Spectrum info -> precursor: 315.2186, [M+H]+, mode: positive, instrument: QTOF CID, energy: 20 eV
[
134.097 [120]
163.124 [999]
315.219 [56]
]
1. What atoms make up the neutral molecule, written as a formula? C18H26N4O
2. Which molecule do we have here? rac-[1-(3-ethylpyridin-2-yl)ethyl]({[(2R,3S)-2-(1-methyl-1H-pyrazol-4-yl)oxolan-3-yl]methyl})amine
3. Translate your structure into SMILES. CCc1cccnc1C(C)NCC1CCOC1c1cnn(C)c1
